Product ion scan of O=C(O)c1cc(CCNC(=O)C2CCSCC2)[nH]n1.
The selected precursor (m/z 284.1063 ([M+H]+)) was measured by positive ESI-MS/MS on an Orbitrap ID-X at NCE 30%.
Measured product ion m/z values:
'58.995' '2' "C2H3S+"
'67.054' '2' "C5H7+"
'101.042' '73' "C5H9S+"
'129.037' '100' "C6H9OS+"
'156.077' '6' "C6H10N3O2+"
'284.106' '2' "C12H18N3O3S+"
